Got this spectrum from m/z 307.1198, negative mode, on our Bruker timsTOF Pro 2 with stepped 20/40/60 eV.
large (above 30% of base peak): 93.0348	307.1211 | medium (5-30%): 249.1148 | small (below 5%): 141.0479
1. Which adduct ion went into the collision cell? [M-H]-
2. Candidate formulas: C17H16N4O2 (-0.8 ppm), C9H20N6O4S (+1.3 ppm), C9H18ClFN8O (-1.7 ppm); 36 CHNOPSFCl formulas within 10 ppm
3. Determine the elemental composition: C17H16N4O2
4. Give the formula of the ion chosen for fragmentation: C17H15N4O2-
5. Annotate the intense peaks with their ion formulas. 249.1148 C15H13N4-, 93.0348 C6H5O-
6. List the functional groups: amide; benzene ring
7. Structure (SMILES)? Cn1cnnc1-c1ccccc1NC(=O)COc1ccccc1
